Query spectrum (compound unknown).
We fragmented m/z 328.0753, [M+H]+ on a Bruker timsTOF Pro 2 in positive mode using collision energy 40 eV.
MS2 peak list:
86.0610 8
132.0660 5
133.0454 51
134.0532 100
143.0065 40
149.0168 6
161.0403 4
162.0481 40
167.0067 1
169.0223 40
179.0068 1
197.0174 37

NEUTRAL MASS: 327.0674
PRECURSOR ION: C15H16ClFNO4+
FORMULA: C15H15ClFNO4
RDBE: 8
SMILES: O=C(O)C1CN(C(=O)C2CC2c2c(F)cccc2Cl)CCO1
